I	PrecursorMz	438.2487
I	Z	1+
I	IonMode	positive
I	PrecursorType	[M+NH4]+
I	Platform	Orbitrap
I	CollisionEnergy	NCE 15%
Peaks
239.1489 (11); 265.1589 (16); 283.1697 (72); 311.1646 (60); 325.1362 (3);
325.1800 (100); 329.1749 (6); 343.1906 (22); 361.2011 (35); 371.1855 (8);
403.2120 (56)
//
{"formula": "C23H32O7", "smiles": "COC(=O)C1(C)CCC(O)C2(C)c3cc(O)c(C(C)C)cc3C(O)C(OC(C)=O)C12"}
